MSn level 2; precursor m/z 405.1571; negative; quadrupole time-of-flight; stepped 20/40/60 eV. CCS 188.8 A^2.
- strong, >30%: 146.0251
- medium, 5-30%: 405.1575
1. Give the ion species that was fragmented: [M-H]-
2. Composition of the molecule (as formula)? C22H22N4O4
3. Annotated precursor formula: C22H21N4O4-
4. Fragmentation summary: 146.0251 C8H4NO2-
5. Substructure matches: amide; imide; aniline nitrogen; benzene ring; pyrrolidine
6. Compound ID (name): 3-[3-(1,3-dioxo-2,3-dihydro-1H-isoindol-2-yl)propanamido]-4-(pyrrolidin-1-yl)benzamide
7. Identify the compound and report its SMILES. NC(=O)c1ccc(N2CCCC2)c(NC(=O)CCN2C(=O)c3ccccc3C2=O)c1
